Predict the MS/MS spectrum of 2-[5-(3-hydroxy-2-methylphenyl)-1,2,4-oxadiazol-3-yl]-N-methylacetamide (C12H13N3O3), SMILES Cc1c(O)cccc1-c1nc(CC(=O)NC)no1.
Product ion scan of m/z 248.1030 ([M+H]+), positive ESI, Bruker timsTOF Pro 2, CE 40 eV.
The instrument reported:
m/z,相対強度 %
77.0392,44
79.0546,32
104.0501,3
107.0496,83
116.0502,3
120.0447,15
121.0654,2
130.0656,28
131.0495,24
131.0733,31
132.0444,5
133.0519,8
134.0607,8
135.0445,100
146.0610,8
148.0393,4
158.0610,9
159.0683,68
162.0554,7
230.0930,9
CCS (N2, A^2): 153.6
